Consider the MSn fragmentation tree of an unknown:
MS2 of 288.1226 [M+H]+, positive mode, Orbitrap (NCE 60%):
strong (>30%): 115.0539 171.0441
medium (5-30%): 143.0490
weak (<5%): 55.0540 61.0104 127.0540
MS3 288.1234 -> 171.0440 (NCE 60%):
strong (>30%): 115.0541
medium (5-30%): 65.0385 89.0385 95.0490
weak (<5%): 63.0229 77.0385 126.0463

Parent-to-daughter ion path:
C16H18NO4+ -(C5H11NO2)-> C11H7O2+
What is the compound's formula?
C16H17NO4
Which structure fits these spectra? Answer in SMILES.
O=C(O)CCCCNC(=O)c1occc1-c1ccccc1
